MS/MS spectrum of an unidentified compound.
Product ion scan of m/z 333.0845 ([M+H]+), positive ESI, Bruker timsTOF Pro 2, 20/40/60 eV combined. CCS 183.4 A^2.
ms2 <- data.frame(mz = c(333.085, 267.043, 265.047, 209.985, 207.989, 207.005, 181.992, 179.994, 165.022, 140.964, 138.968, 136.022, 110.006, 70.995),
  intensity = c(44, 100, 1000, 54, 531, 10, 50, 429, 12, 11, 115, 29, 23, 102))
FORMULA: C15H16N4OS2
SMILES: Cc1nc(-c2ccsc2)sc1C(=O)NC(C)Cn1ccnc1
